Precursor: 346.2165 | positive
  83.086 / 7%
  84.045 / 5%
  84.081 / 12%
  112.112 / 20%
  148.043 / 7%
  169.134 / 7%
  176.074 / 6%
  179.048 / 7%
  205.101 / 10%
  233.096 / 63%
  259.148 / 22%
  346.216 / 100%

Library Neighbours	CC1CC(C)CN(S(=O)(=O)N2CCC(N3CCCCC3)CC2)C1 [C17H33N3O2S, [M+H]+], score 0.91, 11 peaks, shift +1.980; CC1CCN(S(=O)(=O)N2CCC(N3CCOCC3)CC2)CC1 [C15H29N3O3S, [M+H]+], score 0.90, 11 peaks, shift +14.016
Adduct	[M+H]+
Formula	C16H31N3O3S
Smiles	C1CN(S(=O)(=O)N2CCCC(C)(C)C2)CCC1N1CCOCC1
Instrument	Bruker timsTOF Pro 2
Collision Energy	stepped 20/40/60 eV
Ccs	179.1
